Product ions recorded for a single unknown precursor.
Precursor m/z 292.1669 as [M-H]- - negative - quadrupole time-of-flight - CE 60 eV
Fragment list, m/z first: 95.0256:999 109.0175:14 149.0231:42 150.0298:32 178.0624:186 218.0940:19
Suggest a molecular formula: C15H23N3O3. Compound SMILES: CC(C)C(NC(=O)c1ccc(=O)[nH]n1)C1(CO)CCCC1.
